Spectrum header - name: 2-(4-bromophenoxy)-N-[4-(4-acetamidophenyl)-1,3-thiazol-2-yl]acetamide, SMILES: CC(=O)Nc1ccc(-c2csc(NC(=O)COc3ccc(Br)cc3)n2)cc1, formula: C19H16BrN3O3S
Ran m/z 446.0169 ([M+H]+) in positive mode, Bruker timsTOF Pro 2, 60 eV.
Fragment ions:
117.0573/11[C8H7N+] 118.0653/14[C8H8N+] 149.0298/21 150.0376/23 191.0519/100 204.0593/32[C10H10N3S+] 233.0619/11 246.0695/14[C12H12N3OS+]
Collision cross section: 208.9
